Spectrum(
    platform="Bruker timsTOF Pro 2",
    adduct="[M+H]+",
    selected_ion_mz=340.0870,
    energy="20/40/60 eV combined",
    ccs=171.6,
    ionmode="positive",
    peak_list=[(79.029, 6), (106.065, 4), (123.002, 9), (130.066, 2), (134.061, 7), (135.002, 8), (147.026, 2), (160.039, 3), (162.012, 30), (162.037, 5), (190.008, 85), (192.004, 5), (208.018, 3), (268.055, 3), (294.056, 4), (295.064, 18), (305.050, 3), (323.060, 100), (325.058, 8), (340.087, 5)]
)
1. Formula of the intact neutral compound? C16H13N5O2S
2. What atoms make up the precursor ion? C16H14N5O2S+
3. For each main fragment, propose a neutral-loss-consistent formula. 323.060 C16H11N4O2S+; 190.008 C8H4N3OS+; 162.012 C7H4N3S+
4. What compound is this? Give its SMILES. Cc1ccc(C(N)=O)cc1NC(=O)c1csc(-c2cnccn2)n1
